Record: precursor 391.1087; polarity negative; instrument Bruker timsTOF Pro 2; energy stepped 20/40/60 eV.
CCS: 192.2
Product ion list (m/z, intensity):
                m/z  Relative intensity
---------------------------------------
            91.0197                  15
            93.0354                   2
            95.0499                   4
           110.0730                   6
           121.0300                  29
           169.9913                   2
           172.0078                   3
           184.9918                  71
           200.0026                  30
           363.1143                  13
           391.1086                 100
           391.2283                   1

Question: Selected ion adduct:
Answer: [M-H]-
Question: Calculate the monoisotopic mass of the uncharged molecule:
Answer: 392.1154
Question: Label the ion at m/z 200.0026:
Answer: C7H6NO4S-
Question: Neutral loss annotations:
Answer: CO (carbon monoxide) to 363.1143
Question: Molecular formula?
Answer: C17H20N4O5S
Question: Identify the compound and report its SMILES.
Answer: Cc1cc(N2CCCC(NS(=O)(=O)c3ccc4c(c3)OCO4)C2=O)n(C)n1
